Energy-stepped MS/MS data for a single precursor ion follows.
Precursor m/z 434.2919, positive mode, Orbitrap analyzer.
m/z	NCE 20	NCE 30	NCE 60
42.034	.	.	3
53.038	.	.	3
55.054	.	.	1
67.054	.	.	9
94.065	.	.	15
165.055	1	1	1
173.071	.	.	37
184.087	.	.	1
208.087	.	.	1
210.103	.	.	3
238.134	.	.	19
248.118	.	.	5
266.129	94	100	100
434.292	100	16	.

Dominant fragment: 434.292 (C26H36N5O+) at low energy, 266.129 (C16H16N3O+) at high energy.
Adduct: [M+H]+
Fragments: 266.129 C16H16N3O+, 238.134 C15H16N3+, 173.071 C10H9N2O+, 94.065 C6H8N+
Formula: C26H35N5O
Name: 3-[3-(4-CYCLOHEXYLPIPERAZINE-1-CARBONYL)PIPERIDIN-1-YL]-6-PHENYLPYRIDAZINE
Smiles: O=C(C1CCCN(c2ccc(-c3ccccc3)nn2)C1)N1CCN(C2CCCCC2)CC1
